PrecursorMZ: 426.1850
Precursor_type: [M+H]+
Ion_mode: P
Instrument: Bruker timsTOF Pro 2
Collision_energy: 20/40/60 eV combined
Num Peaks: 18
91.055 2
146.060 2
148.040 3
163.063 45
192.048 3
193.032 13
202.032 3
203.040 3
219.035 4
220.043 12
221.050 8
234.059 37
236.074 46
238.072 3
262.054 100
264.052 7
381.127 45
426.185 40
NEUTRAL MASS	425.1773
PRECURSOR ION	C23H28N3O3S+
FRAGMENTS	381.127 C21H21N2O3S+, 262.054 C13H12NO3S+, 236.074 C12H14NO2S+, 234.059 C12H12NO2S+, 220.043 C11H10NO2S+
NEUTRAL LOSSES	C2H7N (dimethylamine or ethylamine) to 381.127
DIAGNOSTIC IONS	91.055 = benzyl/tropylium
FORMULA	C23H27N3O3S
RDBE	12
GROUPS	amide, methoxy, tertiary amine, benzene ring, thiazole
NAME	2-(3,4-dimethoxyphenyl)-N-({4-[(dimethylamino)methyl]phenyl}methyl)-4-methyl-1,3-thiazole-5-carboxamide
SMILES	COc1ccc(-c2nc(C)c(C(=O)NCc3ccc(CN(C)C)cc3)s2)cc1OC
